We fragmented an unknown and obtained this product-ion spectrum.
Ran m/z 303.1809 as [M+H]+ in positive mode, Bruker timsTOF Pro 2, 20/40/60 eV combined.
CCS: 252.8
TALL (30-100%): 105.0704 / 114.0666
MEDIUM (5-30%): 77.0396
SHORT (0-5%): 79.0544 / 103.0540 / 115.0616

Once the [M+H]+ adduct is accounted for, M = 303.1809 - 1.0073 = 302.1736 Da.
Formula: C16H22N4O2, -2.2 ppm, RDBE 8 (one of 18 candidates at 10 ppm).
Taking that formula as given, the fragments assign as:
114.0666 C4H8N3O+, loss of C12H15NO
105.0704 C8H9+, loss of C8H14N4O2
103.0540 C8H7+, loss of C8H16N4O2
79.0544 C6H7+, loss of C10H16N4O2
77.0396 C6H5+, loss of C10H18N4O2; phenyl
The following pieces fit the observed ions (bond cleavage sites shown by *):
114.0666 *NCc1noc(C)n1
105.0704 *Cc1ccc(C)cc1
103.0540 *Cc1ccc(C)cc1
79.0544 *c1ccc(*)cc1
Our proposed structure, CCC(Cc1ccc(C)cc1)NC(=O)NCc1noc(C)n1, matches the formula C16H22N4O2.
